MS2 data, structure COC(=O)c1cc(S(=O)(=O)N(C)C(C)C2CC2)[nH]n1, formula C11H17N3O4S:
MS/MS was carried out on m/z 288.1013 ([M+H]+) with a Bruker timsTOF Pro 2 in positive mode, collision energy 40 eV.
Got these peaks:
68.049/0.023 C4H6N+,
69.070/0.040 C5H9+,
72.974/0.051,
156.971/0.532 C4HN2O3S+,
158.987/0.020 C4H3N2O3S+,
170.001/0.029 C5H4N3O2S+,
174.981/0.039 C4H3N2O4S+,
188.013/1.000 C5H6N3O3S+,
206.021/0.023 C5H8N3O4S+
Collision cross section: 161.3
